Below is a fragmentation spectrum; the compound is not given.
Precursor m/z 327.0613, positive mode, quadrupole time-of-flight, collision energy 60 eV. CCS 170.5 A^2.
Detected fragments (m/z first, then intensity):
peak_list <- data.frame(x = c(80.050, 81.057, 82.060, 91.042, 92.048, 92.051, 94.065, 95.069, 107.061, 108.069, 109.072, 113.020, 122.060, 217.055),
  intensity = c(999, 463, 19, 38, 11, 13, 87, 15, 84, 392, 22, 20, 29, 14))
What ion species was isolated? [M+H]+
What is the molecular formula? C14H12F2N2O3S
SMILES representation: CC(=O)Nc1cccc(NS(=O)(=O)c2ccc(F)c(F)c2)c1
